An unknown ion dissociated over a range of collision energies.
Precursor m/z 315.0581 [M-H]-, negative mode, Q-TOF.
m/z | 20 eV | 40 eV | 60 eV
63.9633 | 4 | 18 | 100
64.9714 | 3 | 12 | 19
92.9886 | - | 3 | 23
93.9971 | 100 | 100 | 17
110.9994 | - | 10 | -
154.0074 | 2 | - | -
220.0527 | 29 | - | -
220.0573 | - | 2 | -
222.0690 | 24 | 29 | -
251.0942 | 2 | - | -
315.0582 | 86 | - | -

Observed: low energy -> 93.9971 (CH4NO2S-) base peak; high energy -> 63.9633 (O2S-) base peak.
Which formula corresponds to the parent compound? C13H17ClN2O3S
Candidate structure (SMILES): CNS(=O)(=O)CC1CCCN1C(=O)c1cccc(Cl)c1
State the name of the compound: 1-[1-(3-chlorobenzoyl)pyrrolidin-2-yl]-N-methylmethanesulfonamide
